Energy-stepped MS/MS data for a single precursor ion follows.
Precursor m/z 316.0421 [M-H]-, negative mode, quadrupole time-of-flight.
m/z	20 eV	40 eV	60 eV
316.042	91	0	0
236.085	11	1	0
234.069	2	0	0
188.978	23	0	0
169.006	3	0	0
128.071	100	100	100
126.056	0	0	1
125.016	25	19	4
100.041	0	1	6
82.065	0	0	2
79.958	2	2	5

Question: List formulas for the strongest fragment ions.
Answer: 188.978 C7H6ClO2S-; 128.071 C6H10NO2-; 125.016 C7H6Cl-
Question: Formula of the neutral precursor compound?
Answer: C13H16ClNO4S
Question: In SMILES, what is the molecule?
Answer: CC1CCC(C(=O)O)N1S(=O)(=O)Cc1ccccc1Cl
